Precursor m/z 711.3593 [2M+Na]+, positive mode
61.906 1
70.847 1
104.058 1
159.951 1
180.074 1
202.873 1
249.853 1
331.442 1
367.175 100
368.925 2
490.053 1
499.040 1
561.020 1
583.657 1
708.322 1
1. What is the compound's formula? C18H24N4O3
2. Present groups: amide; methoxy; benzene ring; pyrazole
3. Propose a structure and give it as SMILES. COc1cccc(C(=O)NCCNC(=O)Cc2c(C)nn(C)c2C)c1
4. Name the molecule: N-{2-[(3-methoxyphenyl)formamido]ethyl}-2-(1,3,5-trimethyl-1H-pyrazol-4-yl)acetamide
5. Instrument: Bruker timsTOF Pro 2
6. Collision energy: 20 eV
7. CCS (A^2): 271.1
